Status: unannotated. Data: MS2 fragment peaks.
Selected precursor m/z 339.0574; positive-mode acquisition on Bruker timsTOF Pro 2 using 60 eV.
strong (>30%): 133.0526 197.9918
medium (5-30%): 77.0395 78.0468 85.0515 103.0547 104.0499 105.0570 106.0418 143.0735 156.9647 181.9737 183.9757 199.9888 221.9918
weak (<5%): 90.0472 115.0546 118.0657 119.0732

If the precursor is [M+H]+, then M = 339.0574 - 1.0073 = 338.0501 Da.
Allowing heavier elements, C12H15BrN6O fits at +3.1 ppm (RDBE 8).
The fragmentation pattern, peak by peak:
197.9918 C8H9BrN+, loss of C4H7N5O
183.9757 C7H7BrN+, loss of C5H9N5O
181.9737 C8H7Br+, loss of C4H9N6O
78.0468 C6H6+, loss of C6H10BrN6O
77.0395 C6H5+, loss of C6H11BrN6O; phenyl
Likely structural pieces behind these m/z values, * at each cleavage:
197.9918 *C(c1cccc(Br)c1)N(*)C
78.0468 *c1cccc(*)c1
77.0395 *c1cccc(*)c1
Pretty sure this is CN(Cc1nnn(C)n1)C(C(N)=O)c1cccc(Br)c1 - formula checks out as C12H15BrN6O.
